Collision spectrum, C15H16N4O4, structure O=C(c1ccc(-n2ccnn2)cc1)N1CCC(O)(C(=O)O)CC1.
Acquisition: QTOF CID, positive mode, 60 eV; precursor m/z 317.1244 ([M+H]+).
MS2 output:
m/z=70.0295; I=4
m/z=74.0159; I=5
m/z=75.0236; I=27
m/z=76.0310; I=15
m/z=77.0383; I=6
m/z=89.0391; I=100
m/z=90.0344; I=7
m/z=91.0548; I=9
m/z=98.0239; I=8
m/z=103.0184; I=8
m/z=104.0263; I=52
m/z=116.0504; I=99
m/z=132.0816; I=7
m/z=144.0465; I=73
m/z=145.0645; I=74
m/z=172.0518; I=22
m/z=174.0666; I=5
m/z=201.0782; I=21
m/z=229.0978; I=5
m/z=271.1194; I=35
